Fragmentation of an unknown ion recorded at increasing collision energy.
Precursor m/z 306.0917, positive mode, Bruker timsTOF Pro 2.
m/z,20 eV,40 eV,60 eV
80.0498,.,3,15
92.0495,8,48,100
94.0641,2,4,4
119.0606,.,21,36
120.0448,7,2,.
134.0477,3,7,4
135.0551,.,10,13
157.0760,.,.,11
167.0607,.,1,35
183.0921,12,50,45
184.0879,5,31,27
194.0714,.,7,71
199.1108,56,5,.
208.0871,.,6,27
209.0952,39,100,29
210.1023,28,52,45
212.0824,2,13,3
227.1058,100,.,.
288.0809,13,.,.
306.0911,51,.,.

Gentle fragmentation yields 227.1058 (C13H13N3O+) as the main ion, while stronger fragmentation makes 92.0495 (C6H6N+) the main ion.
Question: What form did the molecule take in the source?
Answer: [M+H]+
Question: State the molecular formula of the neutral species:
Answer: C14H15N3O3S
Question: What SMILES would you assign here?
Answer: Cc1cccc(C(=O)Nc2ccccc2NS(C)(=O)=O)n1
